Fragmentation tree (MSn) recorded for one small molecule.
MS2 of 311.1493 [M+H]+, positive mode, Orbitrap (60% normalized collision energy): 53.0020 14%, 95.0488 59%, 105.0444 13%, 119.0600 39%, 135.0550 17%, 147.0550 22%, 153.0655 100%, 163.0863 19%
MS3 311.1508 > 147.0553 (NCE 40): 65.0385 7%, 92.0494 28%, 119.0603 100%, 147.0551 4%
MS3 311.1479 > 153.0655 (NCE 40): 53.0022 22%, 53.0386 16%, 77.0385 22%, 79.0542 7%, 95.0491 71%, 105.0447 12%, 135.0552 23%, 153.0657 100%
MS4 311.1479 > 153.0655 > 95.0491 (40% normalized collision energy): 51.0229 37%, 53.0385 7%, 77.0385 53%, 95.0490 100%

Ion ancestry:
C17H19N4O2+ -(C9H12N2O)-> C8H7N2O+
Formula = C17H18N4O2
Smiles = c1(C2CC2)cc(C(=O)N2CC(=O)Nc3ccccc32)n(CC)n1
